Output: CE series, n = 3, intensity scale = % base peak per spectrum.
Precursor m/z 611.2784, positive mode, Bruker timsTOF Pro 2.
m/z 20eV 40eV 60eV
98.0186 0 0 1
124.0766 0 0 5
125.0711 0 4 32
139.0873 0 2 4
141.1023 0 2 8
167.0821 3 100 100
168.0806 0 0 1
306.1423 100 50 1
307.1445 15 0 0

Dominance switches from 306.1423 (C13H19F3N3O2+) to 167.0821 (C8H11N2O2+) across the collision energy range.
1. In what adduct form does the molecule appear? [2M+H]+
2. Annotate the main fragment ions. 306.1423 C13H19F3N3O2+; 167.0821 C8H11N2O2+; 125.0711 C6H9N2O+
3. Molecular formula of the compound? C13H18F3N3O2
4. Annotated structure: O=C(NC(C1CC1)C(F)(F)F)N1CCN2C(=O)CCC2C1
5. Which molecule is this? N-(1-cyclopropyl-2,2,2-trifluoroethyl)-6-oxo-octahydropyrrolo[1,2-a]pyrazine-2-carboxamide
